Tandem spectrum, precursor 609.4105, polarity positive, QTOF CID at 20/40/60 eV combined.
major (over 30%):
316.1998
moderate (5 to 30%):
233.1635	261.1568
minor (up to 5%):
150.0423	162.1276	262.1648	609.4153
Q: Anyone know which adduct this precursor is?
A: [2M+Na]+
Q: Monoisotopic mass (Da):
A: 293.2103
Q: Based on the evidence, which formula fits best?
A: C16H27N3O2
Q: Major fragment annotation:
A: 316.1998 C16H27N3NaO2+
Q: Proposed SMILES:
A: CCc1noc(C)c1NC(=O)N(C)C(C)C1CCCCC1
